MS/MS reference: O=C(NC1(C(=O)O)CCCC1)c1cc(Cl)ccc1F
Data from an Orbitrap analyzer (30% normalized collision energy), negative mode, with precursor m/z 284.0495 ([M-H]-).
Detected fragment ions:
128.9908;1.00
151.9903;0.09
172.9804;0.02
178.0059;0.04
191.0137;0.08
220.0529;0.61
236.0479;0.06
284.0494;0.08
